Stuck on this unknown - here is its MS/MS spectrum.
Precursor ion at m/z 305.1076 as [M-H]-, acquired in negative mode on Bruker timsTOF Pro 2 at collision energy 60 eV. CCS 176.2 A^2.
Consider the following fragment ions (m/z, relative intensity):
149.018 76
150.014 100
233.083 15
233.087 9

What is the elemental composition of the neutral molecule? C14H18N4O2S. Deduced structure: CCOC(=O)N1CCC(Nc2ncnc3ccsc23)CC1. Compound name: ethyl 4-({thieno[3,2-d]pyrimidin-4-yl}amino)piperidine-1-carboxylate.
